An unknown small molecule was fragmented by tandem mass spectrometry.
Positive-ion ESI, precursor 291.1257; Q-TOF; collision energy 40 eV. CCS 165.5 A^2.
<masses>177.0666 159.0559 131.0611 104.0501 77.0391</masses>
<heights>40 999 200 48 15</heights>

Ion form [M+H]+; neutral M computed as 291.1257 - 1.0073 = 290.1184.
31 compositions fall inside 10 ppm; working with C14H15FN4O2 (+1.8 ppm; RDBE 9).
Explained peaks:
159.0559 C6H8FN2O2+, loss of C8H8N2
131.0611 C5H8FN2O+, loss of C9H8N2O
104.0501 C4H7FNO+, loss of C10H9N3O
Proposed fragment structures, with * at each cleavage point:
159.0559 *C(=O)N1CC(F)CC1C(N)=O
131.0611 *N1CC(F)CC1C(N)=O
104.0501 *C(F)CC(*)C(N)=O
The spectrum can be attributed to (2S,4R)-4-fluoro-1-{7-methylimidazo[1,2-a]pyridine-2-carbonyl}pyrrolidine-2-carboxamide, C14H15FN4O2, Cc1ccn2cc(C(=O)N3CC(F)CC3C(N)=O)nc2c1.
